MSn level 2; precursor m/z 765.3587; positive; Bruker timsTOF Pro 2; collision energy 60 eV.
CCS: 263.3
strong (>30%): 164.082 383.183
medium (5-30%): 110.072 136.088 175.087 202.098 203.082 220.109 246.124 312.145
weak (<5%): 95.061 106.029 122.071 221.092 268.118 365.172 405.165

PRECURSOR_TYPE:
[2M+H]+
What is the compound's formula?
C19H22N6O3
Structure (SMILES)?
Cn1cc(N2CCC(NC(=O)c3cccc(C(=O)N4CCCC4)n3)C2=O)cn1
